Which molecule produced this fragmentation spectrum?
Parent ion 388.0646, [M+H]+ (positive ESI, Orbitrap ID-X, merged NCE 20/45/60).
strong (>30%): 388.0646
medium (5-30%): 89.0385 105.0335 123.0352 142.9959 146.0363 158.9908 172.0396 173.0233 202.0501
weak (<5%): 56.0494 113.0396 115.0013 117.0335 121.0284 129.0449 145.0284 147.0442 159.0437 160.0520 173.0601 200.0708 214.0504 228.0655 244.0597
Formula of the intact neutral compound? C19H14FNO5S
Structure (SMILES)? c1(F)ccc(S(=O)(=O)C2CN(C(=O)c3cc(=O)c4ccccc4o3)C2)cc1
